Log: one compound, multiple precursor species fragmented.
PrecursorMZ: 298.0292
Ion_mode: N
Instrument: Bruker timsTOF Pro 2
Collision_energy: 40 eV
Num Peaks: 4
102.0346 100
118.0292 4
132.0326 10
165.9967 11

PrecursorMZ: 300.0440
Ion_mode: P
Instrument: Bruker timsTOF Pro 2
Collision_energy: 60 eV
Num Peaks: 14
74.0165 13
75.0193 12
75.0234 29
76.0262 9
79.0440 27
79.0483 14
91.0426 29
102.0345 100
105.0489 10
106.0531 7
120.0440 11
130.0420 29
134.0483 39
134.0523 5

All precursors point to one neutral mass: 299.0365 from 298.0292 as [M-H]-; 299.0367 from 300.0440 as [M+H]+.
Q: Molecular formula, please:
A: C14H9N3O3S
Q: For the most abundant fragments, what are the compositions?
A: from the [M-H]- precursor, 165.9967 C7H4NO2S-, 132.0326 C7H4N2O-, 118.0292 C7H4NO-, 102.0346 C7H4N-
Q: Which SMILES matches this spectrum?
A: N#Cc1cccc(S(=O)(=O)Nc2noc3ccccc23)c1
